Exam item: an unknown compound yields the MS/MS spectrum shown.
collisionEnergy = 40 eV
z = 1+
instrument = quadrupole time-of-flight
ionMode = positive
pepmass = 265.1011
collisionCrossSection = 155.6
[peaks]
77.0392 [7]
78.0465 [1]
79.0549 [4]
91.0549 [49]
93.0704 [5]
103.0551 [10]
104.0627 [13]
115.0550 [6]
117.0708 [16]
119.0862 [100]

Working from [M+H]+: M = 265.1011 - 1.0073 = 264.0938 Da.
24 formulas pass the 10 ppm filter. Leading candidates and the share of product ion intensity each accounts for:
C21H12 -0.3 ppm, 100%
C11H10F2N6 +1.2 ppm, 100%
C13H16N2O2S +2.2 ppm, 100%
C18H13FO -4.6 ppm, 100%
On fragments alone C13H16N2O2S and C21H12 are a draw. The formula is C13H16N2O2S (+2.2 ppm, RDBE 7).
Annotated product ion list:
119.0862 C9H11+, loss of C4H6N2O2S
117.0708 C9H9+, loss of C4H8N2O2S
104.0627 C8H8+, loss of C5H9N2O2S
103.0551 C8H7+, loss of C5H10N2O2S
77.0392 C6H5+, loss of C7H12N2O2S; phenyl
It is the C13H16N2O2S compound drawn as n1(S(=O)(=O)c2c(C)cc(C)cc2C)ccc(C)n1.
